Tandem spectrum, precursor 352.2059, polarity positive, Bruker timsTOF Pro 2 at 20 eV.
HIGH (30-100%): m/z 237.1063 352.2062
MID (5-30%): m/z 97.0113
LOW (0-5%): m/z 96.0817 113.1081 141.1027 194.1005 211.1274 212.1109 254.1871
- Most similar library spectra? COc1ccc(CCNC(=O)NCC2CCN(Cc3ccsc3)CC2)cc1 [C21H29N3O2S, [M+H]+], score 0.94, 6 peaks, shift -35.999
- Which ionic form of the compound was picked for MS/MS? [M+H]+
- Formulas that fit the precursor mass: C18H29N3O2S (+1.6 ppm), C15H28ClF2N5 (-4.3 ppm), C15H27F2N3O4 (+4.7 ppm), C14H29N3O7 (-5.5 ppm), C20H30ClNO2 (+6.0 ppm); 32 CHNOPSFCl formulas within 10 ppm
- What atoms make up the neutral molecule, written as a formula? C18H29N3O2S
- Which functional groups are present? tertiary amine; urea; piperidine; thiophene
- Translate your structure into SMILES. O1CCC(NC(=O)NCC2CCN(Cc3cccs3)CC2)CC1C
